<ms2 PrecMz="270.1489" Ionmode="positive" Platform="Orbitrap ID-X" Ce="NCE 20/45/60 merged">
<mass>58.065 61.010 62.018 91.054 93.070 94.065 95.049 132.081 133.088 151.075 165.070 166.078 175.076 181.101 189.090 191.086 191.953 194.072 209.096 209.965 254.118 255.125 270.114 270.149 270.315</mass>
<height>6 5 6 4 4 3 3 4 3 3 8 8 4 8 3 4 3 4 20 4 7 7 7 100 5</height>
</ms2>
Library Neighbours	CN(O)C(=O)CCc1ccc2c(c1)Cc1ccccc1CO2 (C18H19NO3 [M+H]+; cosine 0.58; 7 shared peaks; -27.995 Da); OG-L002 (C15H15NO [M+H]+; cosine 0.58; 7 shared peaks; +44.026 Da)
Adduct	[M+H-H2O]+
Neutral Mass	287.1521
Formula	C17H21NO3
Rdbe	8
Np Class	Alkaloids; Tyrosine alkaloids
Smiles	COc1ccc2c3c1OC1CC(O)C=CC31CCN(C)C2
Name	galanthamine
Reported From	Narcissus confusus, Lycoris sanguinea, Lycoris radiata and others
